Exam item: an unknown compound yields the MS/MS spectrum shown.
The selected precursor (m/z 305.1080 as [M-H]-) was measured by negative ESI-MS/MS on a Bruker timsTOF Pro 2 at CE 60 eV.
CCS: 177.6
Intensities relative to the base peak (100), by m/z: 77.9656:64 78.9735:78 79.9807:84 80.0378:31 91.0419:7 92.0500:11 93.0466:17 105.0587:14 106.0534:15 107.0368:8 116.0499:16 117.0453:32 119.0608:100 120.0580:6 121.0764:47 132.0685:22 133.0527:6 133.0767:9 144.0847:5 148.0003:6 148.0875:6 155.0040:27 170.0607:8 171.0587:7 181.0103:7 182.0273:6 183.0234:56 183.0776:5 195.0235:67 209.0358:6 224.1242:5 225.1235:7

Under [M-H]-, neutral M equals 305.1080 + 1.0073 = 306.1153 Da.
Entry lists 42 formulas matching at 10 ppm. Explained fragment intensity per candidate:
C14H18N4O2S +0.8 ppm, 95%
C11H19FN4O3S -3.0 ppm, 98%
C12H23N2O3PS -4.7 ppm, 97%
C13H23ClN2O2S -5.2 ppm, 89%
Result: C14H18N4O2S (+0.8 ppm, RDBE 8). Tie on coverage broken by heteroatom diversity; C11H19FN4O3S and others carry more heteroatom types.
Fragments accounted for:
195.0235 C8H7N2O2S-, loss of C6H10N2
183.0234 C7H7N2O2S-, loss of C7H10N2
121.0764 C7H9N2-, loss of C7H8N2O2S
119.0608 C7H7N2-, loss of C7H10N2O2S
117.0453 C7H5N2-, loss of C7H12N2O2S
80.0378 C4H4N2-, loss of C10H13N2O2S
79.9807 H2NO2S-, loss of C14H15N3
78.9735 HNO2S-, loss of C14H16N3
77.9656 NO2S-, loss of C14H17N3
Likely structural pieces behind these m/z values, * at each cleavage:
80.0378 *C(*)c1ccn[nH]1
79.9807 *S(N)(=O)=O
78.9735 *S(N)(=O)=O
77.9656 *S(N)(=O)=O
Everything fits NS(=O)(=O)c1ccc(N2CCCC(c3ccn[nH]3)C2)cc1, a C14H18N4O2S molecule.
